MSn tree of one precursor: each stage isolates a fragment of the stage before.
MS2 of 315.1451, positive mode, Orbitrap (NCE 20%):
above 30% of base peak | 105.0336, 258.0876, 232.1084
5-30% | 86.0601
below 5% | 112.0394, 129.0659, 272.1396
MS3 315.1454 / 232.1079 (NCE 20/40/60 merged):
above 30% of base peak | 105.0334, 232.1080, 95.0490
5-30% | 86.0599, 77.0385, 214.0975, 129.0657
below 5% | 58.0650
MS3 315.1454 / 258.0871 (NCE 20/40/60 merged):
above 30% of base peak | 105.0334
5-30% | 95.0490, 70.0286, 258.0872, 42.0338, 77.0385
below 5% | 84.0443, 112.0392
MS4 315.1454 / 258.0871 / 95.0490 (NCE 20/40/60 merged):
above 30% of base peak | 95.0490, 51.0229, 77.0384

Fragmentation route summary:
C16H19N4O3+, minus C4H5NO gives C12H14N3O2+
C16H19N4O3+, minus C3H7N gives C13H12N3O3+
ADDUCT	[M+H]+
FORMULA	C16H18N4O3
SMILES	C1CC1NC(=O)N1CCOC(c2noc(-c3ccccc3)n2)C1
NAME	N-cyclopropyl-2-(5-phenyl-1,2,4-oxadiazol-3-yl)morpholine-4-carboxamide
